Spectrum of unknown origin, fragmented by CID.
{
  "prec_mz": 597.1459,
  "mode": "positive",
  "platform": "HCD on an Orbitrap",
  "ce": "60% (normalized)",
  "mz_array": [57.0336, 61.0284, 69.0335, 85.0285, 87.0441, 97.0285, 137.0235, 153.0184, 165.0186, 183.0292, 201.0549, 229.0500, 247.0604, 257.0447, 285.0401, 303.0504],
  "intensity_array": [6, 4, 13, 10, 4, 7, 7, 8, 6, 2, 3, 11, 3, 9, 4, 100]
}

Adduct [M+H]+ -> M = 597.1459 - 1.0073 = 596.1386 Da
Against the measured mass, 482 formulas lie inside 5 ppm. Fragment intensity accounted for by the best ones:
C23H28F4N4O6S2 0.0 ppm, 100%
C27H32O11S2 0.0 ppm, 100%
C28H23ClF2N6O5 0.0 ppm, 100%
C27H23F2N6O6P +0.2 ppm, 100%
C26H28O16 +1.5 ppm, 100%
Result: C26H28O16 (+1.5 ppm, RDBE 13). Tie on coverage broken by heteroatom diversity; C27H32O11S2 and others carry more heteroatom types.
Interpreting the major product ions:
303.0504 C15H11O7+, loss of C11H18O9
257.0447 C14H9O5+, loss of C12H20O11
153.0184 C7H5O4+, loss of C19H24O12; flavonoid A-ring RDA ion (1,3A+)
85.0285 C4H5O2+, loss of C22H24O14
69.0335 C4H5O+, loss of C22H24O15
What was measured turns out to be Oc1ccc(-c2oc3cc(O)cc(O)c3c(=O)c2OC2OC(CO)C(O)C(O)C2OC2OCC(O)(CO)C2O)cc1O, i.e. C26H28O16.
Which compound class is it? Phenylpropanoids and polyketides > Flavonoids > Flavonoid glycosides
Which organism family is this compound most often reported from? Asteraceae
